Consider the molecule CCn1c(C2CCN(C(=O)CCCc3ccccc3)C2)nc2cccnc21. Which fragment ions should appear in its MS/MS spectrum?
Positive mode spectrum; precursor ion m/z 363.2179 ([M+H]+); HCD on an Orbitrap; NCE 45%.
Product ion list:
44.0493   8 = C2H6N+; 70.0650   3 = C4H8N+; 91.0541   12 = C7H7+;
98.0961   8 = C6H12N+; 129.0697   8 = C10H9+; 147.0803   15 = C10H11O+;
148.0866   8 = C8H10N3+; 160.0869   4 = C9H10N3+; 186.1025   9 = C11H12N3+;
188.1182   31 = C11H14N3+; 217.1449   100 = C12H17N4+; 345.2077   3 = C22H25N4+;
363.2181   5 = C22H27N4O+
